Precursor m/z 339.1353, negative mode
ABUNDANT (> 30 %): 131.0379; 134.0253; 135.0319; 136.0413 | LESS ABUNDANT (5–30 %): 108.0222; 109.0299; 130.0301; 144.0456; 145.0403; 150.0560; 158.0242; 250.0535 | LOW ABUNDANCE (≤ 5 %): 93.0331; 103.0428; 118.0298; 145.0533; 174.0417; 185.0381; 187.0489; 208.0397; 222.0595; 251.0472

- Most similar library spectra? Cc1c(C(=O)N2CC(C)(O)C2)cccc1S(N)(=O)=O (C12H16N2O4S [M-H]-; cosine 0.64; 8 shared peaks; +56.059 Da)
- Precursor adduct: [M-H]-
- Candidate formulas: C19H20N2O4 (+0.8 ppm), C19H20F4O (-7.2 ppm), C15H30ClO2PS (+9.7 ppm); 64 CHNOPSFCl formulas within 10 ppm
- Neutral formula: C19H20N2O4
- How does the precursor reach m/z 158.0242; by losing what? C10H15NO2
- What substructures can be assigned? amide; methoxy; benzene ring; indole
- Proposed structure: C(=O)(NCc1cccc(OC)c1OC)c1c[nH]c2ccc(OC)cc12
- MS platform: Bruker timsTOF Pro 2
- Collision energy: 60 eV
- CCS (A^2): 188.7
